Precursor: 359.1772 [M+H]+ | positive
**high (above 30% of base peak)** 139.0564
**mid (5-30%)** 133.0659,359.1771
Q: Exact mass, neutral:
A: 358.1693
Q: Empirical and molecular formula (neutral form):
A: C20H23FN2O3
Q: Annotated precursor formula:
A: C20H24FN2O3+
Q: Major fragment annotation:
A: 139.0564 C8H8FO+
Q: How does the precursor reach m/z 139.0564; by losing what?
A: C12H16N2O2
Q: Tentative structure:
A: COc1ccc(CN(C)CC(=O)NC2CCOc3ccccc32)cc1F
Q: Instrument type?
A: Bruker timsTOF Pro 2
Q: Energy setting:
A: 20 eV
Q: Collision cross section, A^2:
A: 188.7
